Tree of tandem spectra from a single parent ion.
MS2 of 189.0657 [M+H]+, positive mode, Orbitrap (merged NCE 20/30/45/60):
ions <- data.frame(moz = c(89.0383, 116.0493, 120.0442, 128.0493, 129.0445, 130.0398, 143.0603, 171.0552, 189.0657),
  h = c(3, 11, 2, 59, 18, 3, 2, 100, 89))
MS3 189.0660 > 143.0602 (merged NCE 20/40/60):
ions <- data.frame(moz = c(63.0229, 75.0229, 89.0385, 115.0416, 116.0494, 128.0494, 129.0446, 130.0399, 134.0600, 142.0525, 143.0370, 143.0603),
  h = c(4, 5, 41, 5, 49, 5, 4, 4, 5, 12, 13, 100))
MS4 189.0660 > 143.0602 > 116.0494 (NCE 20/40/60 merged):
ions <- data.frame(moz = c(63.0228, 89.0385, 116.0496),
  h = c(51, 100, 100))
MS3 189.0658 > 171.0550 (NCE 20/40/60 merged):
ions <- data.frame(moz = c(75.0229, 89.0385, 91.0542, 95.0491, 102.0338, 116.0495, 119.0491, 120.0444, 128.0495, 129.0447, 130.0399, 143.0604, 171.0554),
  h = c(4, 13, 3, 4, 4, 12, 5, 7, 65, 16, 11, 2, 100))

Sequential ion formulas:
C10H9N2O2+ -(CH2O2)-> C9H7N2+ -(CHN)-> C8H6N+
C10H9N2O2+ -(H2O)-> C10H7N2O+
{"formula": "C10H8N2O2", "smiles": "c1ccc2ncc(C(=O)O)c(N)c2c1", "name": "4-aminoquinoline-3-carboxylic Acid"}
